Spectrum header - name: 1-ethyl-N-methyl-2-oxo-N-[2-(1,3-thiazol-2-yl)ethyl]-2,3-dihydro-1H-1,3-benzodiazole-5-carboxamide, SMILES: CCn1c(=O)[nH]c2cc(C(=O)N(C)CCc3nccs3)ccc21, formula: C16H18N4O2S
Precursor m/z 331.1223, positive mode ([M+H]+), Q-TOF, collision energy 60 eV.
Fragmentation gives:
m/z;intensidad;asignación
78.0346;0.03;
91.0553;0.02;
92.0504;0.03;
105.0455;0.48;C6H5N2+
106.0661;0.03;
112.0225;0.10;C5H6NS+
118.0529;0.08;C7H6N2+
132.0320;0.04;C7H4N2O+
133.0407;1.00;C7H5N2O+
133.0773;0.08;C8H9N2+
135.0570;0.02;
146.0480;0.32;C8H6N2O+
161.0357;0.61;C8H5N2O2+
161.0719;0.45;C9H9N2O+
189.0668;0.25;C10H9N2O2+
